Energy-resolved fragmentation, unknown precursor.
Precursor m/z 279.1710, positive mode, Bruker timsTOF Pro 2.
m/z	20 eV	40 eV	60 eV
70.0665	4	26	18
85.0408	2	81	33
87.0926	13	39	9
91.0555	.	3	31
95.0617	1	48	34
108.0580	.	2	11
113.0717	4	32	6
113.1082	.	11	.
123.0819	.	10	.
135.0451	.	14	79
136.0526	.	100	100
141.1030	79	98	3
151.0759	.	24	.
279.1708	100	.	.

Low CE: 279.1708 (C15H23N2O3+) most intense. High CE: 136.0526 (C8H8O2+) most intense.
Adduct	[M+H]+
Fragments	151.0759 C9H11O2+; 141.1030 C7H13N2O+; 136.0526 C8H8O2+; 135.0451 C8H7O2+; 123.0819 C8H11O+; 113.1082 C6H13N2+; 113.0717 C5H9N2O+; 108.0580 C7H8O+
Formula	C15H22N2O3
Smiles	COc1cc(C)ccc1OCCC(=O)N1CCC(N)C1
Name	1-(3-aminopyrrolidin-1-yl)-3-(2-methoxy-4-methylphenoxy)propan-1-one
